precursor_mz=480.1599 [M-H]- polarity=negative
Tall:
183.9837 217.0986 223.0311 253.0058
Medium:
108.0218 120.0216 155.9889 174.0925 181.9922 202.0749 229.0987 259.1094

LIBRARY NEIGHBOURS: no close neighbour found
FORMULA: C25H27N3O5S
SMILES: CCc1noc(NC(C)=O)c1-c1ccc(OC)c(S(=O)(=O)N2CC=C(c3ccccc3)CC2)c1
NAME: N-(3-ETHYL-4-{4-METHOXY-3-[(4-PHENYL-1,2,3,6-TETRAHYDROPYRIDIN-1-YL)SULFONYL]PHENYL}-1,2-OXAZOL-5-YL)ACETAMIDE
INSTRUMENT: Orbitrap ID-X
COLLISION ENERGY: NCE 45%
